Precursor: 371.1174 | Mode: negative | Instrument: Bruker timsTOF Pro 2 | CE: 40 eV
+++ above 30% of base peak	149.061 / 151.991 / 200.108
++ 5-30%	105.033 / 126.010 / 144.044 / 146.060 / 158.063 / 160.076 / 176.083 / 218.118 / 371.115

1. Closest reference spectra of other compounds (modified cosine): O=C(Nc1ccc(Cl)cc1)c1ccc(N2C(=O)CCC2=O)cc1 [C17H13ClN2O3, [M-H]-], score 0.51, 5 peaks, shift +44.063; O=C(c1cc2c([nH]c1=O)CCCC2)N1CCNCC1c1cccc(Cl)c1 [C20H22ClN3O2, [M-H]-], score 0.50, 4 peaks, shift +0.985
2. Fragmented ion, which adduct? [M-H]-
3. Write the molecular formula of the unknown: C20H21ClN2O3
4. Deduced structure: N(C(=O)N1CCCC1c1ccc2c(c1)OCCCO2)c1cccc(Cl)c1
